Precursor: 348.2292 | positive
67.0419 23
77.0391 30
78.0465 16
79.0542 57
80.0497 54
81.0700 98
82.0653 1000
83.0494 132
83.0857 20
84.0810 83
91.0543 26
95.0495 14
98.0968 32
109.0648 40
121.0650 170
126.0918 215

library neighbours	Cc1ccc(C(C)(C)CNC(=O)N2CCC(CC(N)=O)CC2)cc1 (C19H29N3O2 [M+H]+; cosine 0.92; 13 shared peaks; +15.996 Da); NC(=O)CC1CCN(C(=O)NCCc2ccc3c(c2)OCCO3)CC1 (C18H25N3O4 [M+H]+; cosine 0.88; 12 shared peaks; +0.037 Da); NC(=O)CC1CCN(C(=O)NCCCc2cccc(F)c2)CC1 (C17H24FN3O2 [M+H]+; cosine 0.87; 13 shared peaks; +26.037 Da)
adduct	[M+H]+
candidate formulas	C19H29N3O3 (+3.0 ppm), C13H30N7O2P (+5.9 ppm), C16H30F5NO (-8.2 ppm); 19 CHNOPSFCl formulas within 10 ppm
formula	C19H29N3O3
precursor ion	C19H30N3O3+
diagnostic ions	121.0650 = methoxybenzyl, 91.0543 = benzyl/tropylium, 84.0810 = tetrahydropyridinium (piperidine type), 77.0391 = phenyl
smiles	COc1ccc(CCC(C)NC(=O)N2CCC(CC(N)=O)CC2)cc1
instrument	Bruker timsTOF Pro 2
collision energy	60 eV
ccs	180.3
